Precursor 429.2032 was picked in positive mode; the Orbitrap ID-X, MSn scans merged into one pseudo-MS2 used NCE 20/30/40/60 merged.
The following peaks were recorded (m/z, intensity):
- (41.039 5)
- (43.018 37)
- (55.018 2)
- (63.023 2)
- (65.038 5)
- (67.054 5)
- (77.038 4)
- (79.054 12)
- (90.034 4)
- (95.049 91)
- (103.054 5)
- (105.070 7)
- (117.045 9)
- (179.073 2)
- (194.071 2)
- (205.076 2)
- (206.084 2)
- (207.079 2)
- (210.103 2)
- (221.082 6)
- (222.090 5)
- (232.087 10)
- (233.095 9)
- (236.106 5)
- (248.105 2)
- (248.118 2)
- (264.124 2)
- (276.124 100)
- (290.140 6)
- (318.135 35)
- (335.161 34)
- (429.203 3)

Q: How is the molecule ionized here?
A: [M+H]+
Q: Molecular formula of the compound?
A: C24H24N6O2
Q: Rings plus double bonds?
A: 16
Q: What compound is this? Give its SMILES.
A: Cc1ccc(CNC(=O)CCc2nnc3c4cc(-c5ccc(C)c(C)c5)nn4ccn23)o1
